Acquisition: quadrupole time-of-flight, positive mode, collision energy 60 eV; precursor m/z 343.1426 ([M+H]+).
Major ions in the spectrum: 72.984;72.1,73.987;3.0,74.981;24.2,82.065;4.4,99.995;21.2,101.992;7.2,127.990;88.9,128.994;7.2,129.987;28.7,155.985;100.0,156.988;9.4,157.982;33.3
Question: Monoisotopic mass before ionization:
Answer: 342.1346
Question: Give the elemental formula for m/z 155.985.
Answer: C6H3ClNO2+
Question: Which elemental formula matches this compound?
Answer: C16H23ClN2O4
Question: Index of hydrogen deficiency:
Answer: 6
Question: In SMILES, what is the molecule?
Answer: COC1CC(CO)N(C(=O)c2cnc(OCC(C)C)c(Cl)c2)C1
